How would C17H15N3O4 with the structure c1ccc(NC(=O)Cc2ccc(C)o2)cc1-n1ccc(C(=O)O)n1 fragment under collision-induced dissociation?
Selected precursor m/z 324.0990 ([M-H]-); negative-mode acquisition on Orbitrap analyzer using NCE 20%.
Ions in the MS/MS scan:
Strong: 184.0508; 280.1081
Medium: 158.0715; 324.0977
Weak: 121.0290
